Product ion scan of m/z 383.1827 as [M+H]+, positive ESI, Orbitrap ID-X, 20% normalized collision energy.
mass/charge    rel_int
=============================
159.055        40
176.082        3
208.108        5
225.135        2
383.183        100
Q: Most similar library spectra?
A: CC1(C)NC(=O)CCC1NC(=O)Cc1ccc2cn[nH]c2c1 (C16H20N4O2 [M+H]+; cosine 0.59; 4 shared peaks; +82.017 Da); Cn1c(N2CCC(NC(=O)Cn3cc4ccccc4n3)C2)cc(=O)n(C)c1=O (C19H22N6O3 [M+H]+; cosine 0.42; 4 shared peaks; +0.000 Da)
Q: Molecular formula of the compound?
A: C19H22N6O3
Q: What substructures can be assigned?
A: amide; pyridine; pyrrolidine; imidazole; pyrimidine
Q: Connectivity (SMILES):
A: Cn1c(N2CCC(NC(=O)Cc3cn4ccccc4n3)C2)cc(=O)n(C)c1=O
